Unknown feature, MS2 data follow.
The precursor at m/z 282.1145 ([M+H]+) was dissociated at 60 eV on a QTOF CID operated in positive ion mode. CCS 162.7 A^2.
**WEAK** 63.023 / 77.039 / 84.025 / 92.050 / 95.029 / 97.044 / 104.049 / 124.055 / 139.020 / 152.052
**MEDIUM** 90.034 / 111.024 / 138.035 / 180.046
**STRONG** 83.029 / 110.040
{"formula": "C14H16FNO4", "smiles": "CC(=O)Nc1ccc(F)c(C(=O)OCC2(C)COC2)c1"}
